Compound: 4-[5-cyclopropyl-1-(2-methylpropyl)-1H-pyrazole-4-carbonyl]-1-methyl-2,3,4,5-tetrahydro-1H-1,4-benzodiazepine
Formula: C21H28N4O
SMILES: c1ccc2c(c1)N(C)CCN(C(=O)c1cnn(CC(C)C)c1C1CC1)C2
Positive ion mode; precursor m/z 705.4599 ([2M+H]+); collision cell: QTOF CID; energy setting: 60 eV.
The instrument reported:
107.061 ... 3; 135.056 ... 6; 163.124 ... 13; 191.118 ... 100; 234.160 ... 3;
353.234 ... 13
CCS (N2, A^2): 266.2
